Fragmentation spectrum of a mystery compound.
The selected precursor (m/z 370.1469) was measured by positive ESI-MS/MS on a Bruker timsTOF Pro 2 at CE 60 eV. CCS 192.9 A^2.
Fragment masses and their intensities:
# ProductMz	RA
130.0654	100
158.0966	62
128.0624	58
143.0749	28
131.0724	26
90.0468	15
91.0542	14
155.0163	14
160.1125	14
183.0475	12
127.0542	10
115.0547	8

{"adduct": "[M+H]+", "diagnostic_ions": "91.0542 = benzyl/tropylium", "formula": "C21H23NO3S", "groups": "amide; benzene ring", "smiles": "CCS(=O)(=O)c1cccc(CC(=O)N2Cc3ccccc3C3(CC3)C2)c1"}
